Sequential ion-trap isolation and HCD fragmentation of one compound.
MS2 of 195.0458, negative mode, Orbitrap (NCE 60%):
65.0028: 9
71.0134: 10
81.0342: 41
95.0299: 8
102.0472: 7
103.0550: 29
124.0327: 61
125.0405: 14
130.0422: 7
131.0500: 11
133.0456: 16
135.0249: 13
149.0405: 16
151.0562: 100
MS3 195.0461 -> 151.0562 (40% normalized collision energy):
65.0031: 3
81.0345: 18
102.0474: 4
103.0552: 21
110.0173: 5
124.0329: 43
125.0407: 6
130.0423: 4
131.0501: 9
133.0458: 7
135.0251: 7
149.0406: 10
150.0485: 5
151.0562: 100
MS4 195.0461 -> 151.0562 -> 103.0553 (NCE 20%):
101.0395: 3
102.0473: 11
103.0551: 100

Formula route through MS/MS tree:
C10H8FO3- -(CO2)-> C9H8FO- -(CHFO)-> C8H7-
Adduct	[M-H]-
Formula	C10H9FO3
Smiles	O=C(O)C1CCc2ccc(F)cc2O1
